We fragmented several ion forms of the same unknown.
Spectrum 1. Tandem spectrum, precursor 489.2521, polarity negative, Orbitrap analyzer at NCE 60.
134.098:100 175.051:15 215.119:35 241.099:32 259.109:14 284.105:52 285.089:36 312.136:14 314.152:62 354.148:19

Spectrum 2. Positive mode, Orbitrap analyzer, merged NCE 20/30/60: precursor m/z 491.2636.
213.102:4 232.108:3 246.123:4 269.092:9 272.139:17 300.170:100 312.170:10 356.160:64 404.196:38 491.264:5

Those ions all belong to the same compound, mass 490.2594 from 489.2521 as [M-H]-; 490.2563 from 491.2636 as [M+H]+.
Formula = C28H34N4O4
Fragments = from the [M-H]- precursor, 314.152 C17H20N3O3-; 285.089 C15H13N2O4-; 284.105 C15H14N3O3-; 215.119 C13H15N2O-; 134.098 C9H12N-
Smiles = CC(C)c1ccc(NC(=O)CN2C(=O)C3CCCCN3c3ccc(C(=O)N4CCOCC4)cc32)cc1
